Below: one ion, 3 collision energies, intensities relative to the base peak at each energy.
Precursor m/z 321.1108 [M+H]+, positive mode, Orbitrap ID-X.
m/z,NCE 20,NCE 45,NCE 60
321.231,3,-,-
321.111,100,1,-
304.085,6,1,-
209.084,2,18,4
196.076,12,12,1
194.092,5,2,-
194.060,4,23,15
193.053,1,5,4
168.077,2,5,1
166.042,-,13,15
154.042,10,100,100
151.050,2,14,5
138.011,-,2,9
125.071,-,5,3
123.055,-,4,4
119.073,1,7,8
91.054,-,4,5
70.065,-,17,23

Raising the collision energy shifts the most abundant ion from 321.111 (C15H18ClN4O2+) to 154.042 (C8H9ClN+).
Composition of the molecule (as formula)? C15H17ClN4O2
Proposed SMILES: O=c1cc(CN2CCN(c3ccc(Cl)cc3)CC2)[nH]c(=O)[nH]1
